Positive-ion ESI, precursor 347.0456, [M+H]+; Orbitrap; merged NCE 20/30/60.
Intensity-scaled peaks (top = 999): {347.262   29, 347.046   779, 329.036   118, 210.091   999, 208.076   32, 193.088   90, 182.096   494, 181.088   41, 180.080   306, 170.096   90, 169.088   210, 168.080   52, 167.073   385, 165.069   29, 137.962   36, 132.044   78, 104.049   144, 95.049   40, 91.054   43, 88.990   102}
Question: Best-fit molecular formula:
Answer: C16H12Cl2N4O
Question: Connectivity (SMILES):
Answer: O=C(Cn1nc(Cl)nc1Cl)N(c1ccccc1)c1ccccc1
Question: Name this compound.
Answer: 2-(3,5-dichloro-1H-1,2,4-triazol-1-yl)-N,N-diphenylacetamide
